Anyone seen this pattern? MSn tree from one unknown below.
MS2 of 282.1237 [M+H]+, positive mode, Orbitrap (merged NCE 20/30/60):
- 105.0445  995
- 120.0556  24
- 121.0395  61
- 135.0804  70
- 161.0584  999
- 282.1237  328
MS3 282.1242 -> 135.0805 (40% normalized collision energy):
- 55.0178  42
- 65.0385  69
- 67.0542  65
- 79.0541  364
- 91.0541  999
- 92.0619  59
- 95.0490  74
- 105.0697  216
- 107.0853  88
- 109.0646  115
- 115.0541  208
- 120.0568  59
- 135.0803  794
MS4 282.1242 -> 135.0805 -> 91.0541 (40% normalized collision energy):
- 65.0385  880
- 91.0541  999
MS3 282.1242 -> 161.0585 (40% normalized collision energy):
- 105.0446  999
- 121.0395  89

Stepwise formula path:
C16H16N3O2+ -(C7H5N3O)-> C9H11O+ -(C2H4O)-> C7H7+
C16H16N3O2+ -(C8H9O)-> C8H7N3O+
Deduce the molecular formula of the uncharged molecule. C16H15N3O2
In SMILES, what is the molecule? Cc1cc(C)cc(OCc2nc(-c3cccnc3)no2)c1
